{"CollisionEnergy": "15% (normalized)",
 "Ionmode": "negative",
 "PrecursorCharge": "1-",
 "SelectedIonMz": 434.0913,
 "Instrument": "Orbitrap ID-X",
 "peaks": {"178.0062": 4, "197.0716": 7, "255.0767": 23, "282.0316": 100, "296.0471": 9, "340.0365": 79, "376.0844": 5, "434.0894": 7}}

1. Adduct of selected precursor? [M-H]-
2. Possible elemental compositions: C23H18ClN3O4 (0.0 ppm), C13H22Cl2F3N7S (-0.2 ppm), C16H15ClFN9O3 (+3.5 ppm), C12H19FN9O4PS (-3.8 ppm), C14H22F4N3O4PS (-4.4 ppm); 129 CHNOPSFCl formulas within 5 ppm
3. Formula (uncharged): C23H18ClN3O4
4. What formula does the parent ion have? C23H17ClN3O4-
5. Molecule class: Hydroxyquinolines
6. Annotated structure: O=C(O)COc1ccccc1C(Nc1ccccn1)c1cc(Cl)c2cccnc2c1O
7. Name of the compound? Mcl1-IN-1
